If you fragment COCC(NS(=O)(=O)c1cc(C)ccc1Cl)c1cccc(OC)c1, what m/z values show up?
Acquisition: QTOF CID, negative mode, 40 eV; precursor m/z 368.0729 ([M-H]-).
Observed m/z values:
intense, > 30 %	188.978 [C7H6ClO2S-]
moderate, 5–30 %	125.016 [C7H6Cl-],308.019,98.931
faint, ≤ 5 %	198.022 [C8H8NO3S-],64.970 [HO2S-],368.076 [C17H19ClNO4S-]
Collision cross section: 180.7
